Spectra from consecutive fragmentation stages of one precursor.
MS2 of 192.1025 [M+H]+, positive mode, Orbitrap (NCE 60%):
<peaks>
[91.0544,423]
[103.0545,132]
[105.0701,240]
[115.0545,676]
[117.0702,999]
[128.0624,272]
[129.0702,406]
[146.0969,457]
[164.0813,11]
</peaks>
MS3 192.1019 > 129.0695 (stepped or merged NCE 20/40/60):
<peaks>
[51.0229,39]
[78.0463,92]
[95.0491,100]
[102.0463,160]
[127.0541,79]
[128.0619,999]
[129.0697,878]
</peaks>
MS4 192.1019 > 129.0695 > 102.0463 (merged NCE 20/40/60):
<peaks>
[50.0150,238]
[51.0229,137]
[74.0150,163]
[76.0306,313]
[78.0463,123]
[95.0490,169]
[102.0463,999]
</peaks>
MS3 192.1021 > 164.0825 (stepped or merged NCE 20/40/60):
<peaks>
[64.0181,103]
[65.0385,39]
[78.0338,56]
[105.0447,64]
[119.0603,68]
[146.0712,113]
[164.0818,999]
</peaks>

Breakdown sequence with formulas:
C11H14NO2+ -(CH5NO2)-> C10H9+ -(C2H3)-> C8H6+
C11H14NO2+ -(CH2N)-> C10H12O2+
formula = C11H13NO2
smiles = O=C(O)C1NCCC1c1ccccc1
